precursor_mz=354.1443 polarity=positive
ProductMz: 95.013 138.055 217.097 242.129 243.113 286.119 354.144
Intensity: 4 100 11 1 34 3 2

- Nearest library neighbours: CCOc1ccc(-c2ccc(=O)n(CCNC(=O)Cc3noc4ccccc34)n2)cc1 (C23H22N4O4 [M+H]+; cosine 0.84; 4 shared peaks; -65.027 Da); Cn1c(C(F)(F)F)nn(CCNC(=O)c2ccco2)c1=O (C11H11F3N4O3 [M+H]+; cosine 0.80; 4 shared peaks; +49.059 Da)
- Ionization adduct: [M+H]+
- Which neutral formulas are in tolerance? C11H23N5O6S (+0.3 ppm), C14H20ClN7O2 (+0.9 ppm), C13H20N7O3P (+1.4 ppm), C19H19N3O4 (-1.5 ppm), C16H20FN3O5 (-4.7 ppm); 33 CHNOPSFCl formulas within 5 ppm
- Molecular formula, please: C19H19N3O4
- Product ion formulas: 286.119 C15H16N3O3+; 243.113 C14H15N2O2+; 217.097 C12H13N2O2+; 138.055 C7H8NO2+; 95.013 C5H3O2+
- Neutral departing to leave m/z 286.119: C4H4O
- Substructures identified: amide; benzene ring; furan
- Can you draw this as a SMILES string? CCOc1ccc(-c2ccc(=O)n(CCNC(=O)c3ccco3)n2)cc1
- Which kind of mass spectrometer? Orbitrap ID-X
- Collision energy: 30% (normalized)
